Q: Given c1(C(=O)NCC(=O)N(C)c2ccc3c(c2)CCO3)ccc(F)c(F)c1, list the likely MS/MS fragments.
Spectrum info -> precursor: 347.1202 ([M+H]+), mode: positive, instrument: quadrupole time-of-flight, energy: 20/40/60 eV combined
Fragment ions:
m/e,Height
198.0370,11.4
170.0419,12.3
150.0919,100.0
141.0153,97.3
135.0685,75.2
113.0202,22.6
106.0656,3.4
CCS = 182.7
